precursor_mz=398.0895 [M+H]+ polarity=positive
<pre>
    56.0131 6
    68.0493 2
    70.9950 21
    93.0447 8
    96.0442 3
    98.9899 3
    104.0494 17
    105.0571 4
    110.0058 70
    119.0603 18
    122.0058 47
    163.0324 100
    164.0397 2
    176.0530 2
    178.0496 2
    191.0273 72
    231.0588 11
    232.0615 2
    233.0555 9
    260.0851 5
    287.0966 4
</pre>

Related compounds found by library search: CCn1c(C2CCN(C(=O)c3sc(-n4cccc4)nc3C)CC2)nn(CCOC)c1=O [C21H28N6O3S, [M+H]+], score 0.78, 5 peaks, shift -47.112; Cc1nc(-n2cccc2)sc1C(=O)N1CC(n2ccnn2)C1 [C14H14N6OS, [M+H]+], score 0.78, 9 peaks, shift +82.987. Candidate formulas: C16H14F3N5O2S (+0.5 ppm), C24H10F3N3 (-1.2 ppm), C13H27Cl2FNO3PS (+3.0 ppm), C16H17FN3O6P (-4.2 ppm); 90 CHNOPSFCl formulas within 5 ppm. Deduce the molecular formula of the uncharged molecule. C16H14F3N5O2S. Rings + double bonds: 11. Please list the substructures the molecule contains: amide, pyrrolidine, thiazole, trifluoromethyl. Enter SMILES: Cc1nc(-n2cccc2)sc1C(=O)N1CCC(c2noc(C(F)(F)F)n2)C1. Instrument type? Orbitrap ID-X. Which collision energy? NCE 60.
